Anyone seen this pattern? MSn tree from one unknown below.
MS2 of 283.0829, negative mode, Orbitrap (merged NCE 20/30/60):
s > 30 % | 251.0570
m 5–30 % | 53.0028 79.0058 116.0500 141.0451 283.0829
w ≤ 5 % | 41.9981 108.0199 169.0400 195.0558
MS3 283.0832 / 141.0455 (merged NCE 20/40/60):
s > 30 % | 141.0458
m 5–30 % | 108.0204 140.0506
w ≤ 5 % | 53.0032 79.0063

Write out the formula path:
C14H11N4O3-, minus C5H6N2O3 gives C9H5N2-
- What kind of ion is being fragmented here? [M-H]-
- Which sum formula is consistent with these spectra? C14H12N4O3
- Give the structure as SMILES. COC(=O)c1[nH]ncc1NC(=O)c1ccc2cc[nH]c2c1
